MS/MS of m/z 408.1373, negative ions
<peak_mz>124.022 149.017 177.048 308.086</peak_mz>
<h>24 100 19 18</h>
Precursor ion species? [M-H]-. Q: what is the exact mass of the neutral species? 409.1460. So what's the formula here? C22H23N3O3S. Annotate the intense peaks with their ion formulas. 149.017 C7H5N2S-. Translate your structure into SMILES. CC(C)(C)OC(=O)N1CCc2cccc(C(=O)Nc3nc4ccccc4s3)c2C1. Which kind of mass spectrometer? Orbitrap ID-X. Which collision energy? NCE 60%.
